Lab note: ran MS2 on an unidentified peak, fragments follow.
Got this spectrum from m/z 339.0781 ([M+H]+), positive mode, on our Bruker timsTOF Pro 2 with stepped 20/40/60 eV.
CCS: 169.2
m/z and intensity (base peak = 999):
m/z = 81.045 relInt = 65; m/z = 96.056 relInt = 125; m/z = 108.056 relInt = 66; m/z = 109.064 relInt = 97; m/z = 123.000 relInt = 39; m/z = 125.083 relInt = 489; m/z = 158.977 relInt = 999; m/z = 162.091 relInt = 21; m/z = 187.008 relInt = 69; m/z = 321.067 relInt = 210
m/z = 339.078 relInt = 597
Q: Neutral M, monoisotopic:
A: 338.0701
Q: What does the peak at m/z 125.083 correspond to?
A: C5H9N4+
Q: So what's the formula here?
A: C15H16Cl2N4O
Q: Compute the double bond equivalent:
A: 9
Q: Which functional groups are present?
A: amide, benzene ring, pyrimidine, aryl chloride
Q: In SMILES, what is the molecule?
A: CC(Cc1ccc(Cl)cc1Cl)C(=O)NCc1nccc(N)n1
